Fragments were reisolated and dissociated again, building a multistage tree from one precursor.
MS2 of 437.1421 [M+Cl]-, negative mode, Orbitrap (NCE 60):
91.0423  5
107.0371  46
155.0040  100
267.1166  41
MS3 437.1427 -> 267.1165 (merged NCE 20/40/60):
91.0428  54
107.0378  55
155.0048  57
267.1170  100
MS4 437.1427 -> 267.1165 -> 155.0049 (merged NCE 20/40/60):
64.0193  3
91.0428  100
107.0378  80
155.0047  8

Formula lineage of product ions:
C20H26ClN4O3S- -(C7H7ClN2O)-> C13H19N2O2S- -(C7H14N)-> C6H5NO2S-
{"formula": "C20H26N4O3S", "smiles": "C(=O)(NCc1cccnc1)Nc1ccc(S(=O)(=O)N2CC(C)CC(C)C2)cc1"}
